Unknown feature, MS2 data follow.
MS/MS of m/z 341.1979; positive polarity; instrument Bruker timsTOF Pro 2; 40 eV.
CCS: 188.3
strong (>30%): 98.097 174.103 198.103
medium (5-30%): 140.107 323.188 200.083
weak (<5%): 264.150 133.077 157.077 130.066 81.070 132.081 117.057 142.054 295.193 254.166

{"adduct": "[M+H]+", "neutral_mass": "340.1899", "formula": "C19H24N4O2", "groups": "amide; benzene ring; pyrazole", "smiles": "C1CCCCC1(NC(C)=O)C(=O)Nc1cc(C)n(-c2ccccc2)n1"}
